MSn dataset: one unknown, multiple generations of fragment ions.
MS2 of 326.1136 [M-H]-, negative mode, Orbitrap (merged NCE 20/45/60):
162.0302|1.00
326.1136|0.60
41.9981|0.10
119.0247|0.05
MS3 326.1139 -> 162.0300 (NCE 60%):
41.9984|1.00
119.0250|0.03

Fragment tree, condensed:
C17H16N3O4- -(C10H12O2)-> C7H4N3O2-
- From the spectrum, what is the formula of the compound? C17H17N3O4
- Putative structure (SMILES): COc1ccc(CCn2c(=O)[nH]c3cccnc3c2=O)cc1OC
